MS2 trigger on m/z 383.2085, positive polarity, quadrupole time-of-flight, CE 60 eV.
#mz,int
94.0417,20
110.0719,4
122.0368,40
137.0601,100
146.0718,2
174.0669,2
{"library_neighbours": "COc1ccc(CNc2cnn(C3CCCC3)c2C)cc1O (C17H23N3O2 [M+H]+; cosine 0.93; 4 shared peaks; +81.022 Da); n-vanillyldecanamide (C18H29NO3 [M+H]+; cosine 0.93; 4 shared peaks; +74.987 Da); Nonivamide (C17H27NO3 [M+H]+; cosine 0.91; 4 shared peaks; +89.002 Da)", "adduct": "[M+H]+", "neutral_mass": "382.2005", "formula": "C21H26N4O3", "precursor_ion": "C21H27N4O3+", "smiles": "CCOc1ccc(CN(CC)C(=O)c2cnc3cc(C)nn3c2C)cc1OC"}
